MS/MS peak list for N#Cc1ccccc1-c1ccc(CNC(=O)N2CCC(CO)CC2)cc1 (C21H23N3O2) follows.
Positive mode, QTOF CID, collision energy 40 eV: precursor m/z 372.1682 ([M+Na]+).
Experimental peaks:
| m/e | I [%] | ion |
| :--- | :--- | :--- |
| 257.0696 | 100 | C15H10N2NaO+ |
| 257.0746 | 51 |  |
| 372.1680 | 49 | C21H23N3NaO2+ |
| 286.1154 | 40 |  |
| 171.1479 | 8 |  |
